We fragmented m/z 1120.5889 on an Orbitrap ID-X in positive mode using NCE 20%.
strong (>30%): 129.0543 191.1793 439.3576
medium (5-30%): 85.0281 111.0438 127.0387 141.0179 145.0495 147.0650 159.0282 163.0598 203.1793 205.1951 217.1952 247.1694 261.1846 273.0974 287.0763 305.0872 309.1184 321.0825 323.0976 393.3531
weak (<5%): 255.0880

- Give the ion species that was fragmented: [M+NH4]+
- What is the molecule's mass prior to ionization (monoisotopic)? 1102.5560
- Proposed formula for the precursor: C54H90NO23+
- Interpreted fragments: 163.0598 C6H11O5+; 147.0650 C6H11O4+; 129.0543 C6H9O3+; 111.0438 C6H7O2+; 85.0281 C4H5O2+
- Give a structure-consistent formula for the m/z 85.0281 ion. C4H5O2+
- Interpret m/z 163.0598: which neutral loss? C48H79NO18
- Identify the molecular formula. C54H86O23
- Number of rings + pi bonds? 12
- Compound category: Lipids and lipid-like molecules > Prenol lipids > Terpene glycosides
- Assign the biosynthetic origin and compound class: Terpenoids / Triterpenoids / Oleanane triterpenoids
- What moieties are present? carboxylic acid, ester, alcohol, glycoside
- Predicted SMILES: CC1OC(OC2C(C(=O)O)OC(OC3CCC4(C)C(CCC5(C)C4CC=C4C6CC(C)(C)CCC6(C(=O)OC6OC(CO)C(O)C(O)C6O)CCC45C)C3(C)C)C(OC3OC(CO)C(O)C(O)C3O)C2O)C(O)C(O)C1O
- Organisms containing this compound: Schefflera arboricola
